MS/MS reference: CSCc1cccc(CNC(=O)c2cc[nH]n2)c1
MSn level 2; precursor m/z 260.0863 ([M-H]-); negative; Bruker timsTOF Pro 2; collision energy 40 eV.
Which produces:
>30% | 144.045 [C9H6NO-]; 213.091 [C12H11N3O-]
5-30% | 67.031 [C3H3N2-]; 116.056; 117.057 [C8H7N-]; 137.043 [C8H9S-]
<5% | 65.014 [C3HN2-]; 94.016 [C4H2N2O-]; 95.023 [C4H3N2O-]; 110.034 [C4H4N3O-]; 116.052 [C8H6N-]; 118.066 [C8H8N-]; 121.028; 122.017; 146.055; 158.066; 177.024 [C9H7NOS-]
